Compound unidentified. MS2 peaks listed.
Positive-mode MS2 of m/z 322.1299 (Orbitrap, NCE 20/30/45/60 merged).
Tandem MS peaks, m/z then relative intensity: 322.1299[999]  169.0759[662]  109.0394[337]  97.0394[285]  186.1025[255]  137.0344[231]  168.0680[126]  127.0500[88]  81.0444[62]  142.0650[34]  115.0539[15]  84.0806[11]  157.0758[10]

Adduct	[M+H]+
Neutral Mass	321.1226
Precursor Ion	C17H16N5O2+
Formula	C17H15N5O2
Rdbe	13
Smiles	O=C(Cn1ncccc1=O)NCc1cccnc1-c1cccnc1
